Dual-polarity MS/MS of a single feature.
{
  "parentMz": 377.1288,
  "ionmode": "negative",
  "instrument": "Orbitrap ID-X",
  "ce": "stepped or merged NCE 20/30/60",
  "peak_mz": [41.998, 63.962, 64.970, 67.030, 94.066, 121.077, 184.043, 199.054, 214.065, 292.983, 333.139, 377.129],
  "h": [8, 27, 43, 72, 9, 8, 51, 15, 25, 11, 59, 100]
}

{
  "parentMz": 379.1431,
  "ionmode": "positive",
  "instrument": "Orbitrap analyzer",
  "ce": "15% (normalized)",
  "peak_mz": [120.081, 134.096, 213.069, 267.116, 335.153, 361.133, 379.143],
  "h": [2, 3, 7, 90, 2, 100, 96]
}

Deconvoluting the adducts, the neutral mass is 378.1361 from 377.1288 as [M-H]-; 378.1358 from 379.1431 as [M+H]+.
Formula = C17H22N4O4S
Fragments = from the [M-H]- precursor, 333.139 C16H21N4O2S-, 184.043 C8H10NO2S-, 67.030 C3H3N2-, 64.970 HO2S-, 63.962 O2S-
Smiles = c1ccc(S(=O)(=O)N2CCCC(n3cc(C(=O)O)cn3)C2)cc1N(C)C
